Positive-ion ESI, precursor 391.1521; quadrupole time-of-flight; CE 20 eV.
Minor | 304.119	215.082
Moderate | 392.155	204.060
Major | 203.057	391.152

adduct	[M+H]+
candidate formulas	C20H18N6O3 (+2.0 ppm), C19H22N2O7 (+5.4 ppm), C11H25F2N6O3PS (+8.6 ppm), C19H25ClF2O4 (+9.9 ppm); 134 CHNOPSFCl formulas within 10 ppm
formula	C20H18N6O3
fragments	203.057 C9H7N4O2+
smiles	Cc1c(C(=O)N2CCOC(c3cccc(C#N)c3)C2)cnn1-c1ccc(=O)[nH]n1
name	3-{4-[5-methyl-1-(6-oxo-1,6-dihydropyridazin-3-yl)-1H-pyrazole-4-carbonyl]morpholin-2-yl}benzonitrile
